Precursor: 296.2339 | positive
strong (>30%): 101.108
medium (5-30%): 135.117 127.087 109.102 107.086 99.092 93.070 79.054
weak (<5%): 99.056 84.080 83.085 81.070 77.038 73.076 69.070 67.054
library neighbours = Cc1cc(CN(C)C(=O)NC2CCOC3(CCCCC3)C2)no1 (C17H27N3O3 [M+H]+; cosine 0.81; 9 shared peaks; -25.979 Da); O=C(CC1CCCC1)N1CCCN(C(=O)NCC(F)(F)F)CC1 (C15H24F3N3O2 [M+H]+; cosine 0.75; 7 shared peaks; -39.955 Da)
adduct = [M+H]+
candidate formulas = C9H29N9S (-0.1 ppm), C13H30FN3O3 (-1.7 ppm), C16H29N3O2 (+2.2 ppm), C11H30ClN7 (+5.1 ppm), C9H26FN9O (+7.4 ppm)
formula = C16H29N3O2
fragments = 135.117 C10H15+; 127.087 C6H11N2O+; 101.108 C5H13N2+
smiles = CC(CC(=O)N1CCCN(C(N)=O)CC1)C1CCCCC1
instrument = Bruker timsTOF Pro 2
collision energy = 40 eV
ccs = 172.8
